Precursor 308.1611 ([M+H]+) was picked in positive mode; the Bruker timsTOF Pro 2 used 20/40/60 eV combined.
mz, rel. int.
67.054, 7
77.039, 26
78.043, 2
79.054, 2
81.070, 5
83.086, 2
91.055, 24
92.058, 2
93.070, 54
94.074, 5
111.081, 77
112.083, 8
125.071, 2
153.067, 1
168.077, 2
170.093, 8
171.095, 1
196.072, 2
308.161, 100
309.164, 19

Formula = C15H21N3O4
Smiles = O=C(C1OCC2CCCC21)N1CCC(c2n[nH]c(=O)o2)CC1
